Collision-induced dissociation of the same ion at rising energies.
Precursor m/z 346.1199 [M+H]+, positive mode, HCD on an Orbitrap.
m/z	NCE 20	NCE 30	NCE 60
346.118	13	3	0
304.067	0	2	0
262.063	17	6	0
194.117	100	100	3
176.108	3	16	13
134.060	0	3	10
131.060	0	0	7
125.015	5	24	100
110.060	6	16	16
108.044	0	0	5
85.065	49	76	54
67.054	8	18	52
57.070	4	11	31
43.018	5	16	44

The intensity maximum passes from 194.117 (C11H16NO2+) at low energy to 125.015 (C7H6Cl+) at high energy.
- Give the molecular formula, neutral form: C19H20ClNO3
- Please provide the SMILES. O=C(Cc1ccc(Cl)cc1)Nc1ccccc1OCC1CCCO1
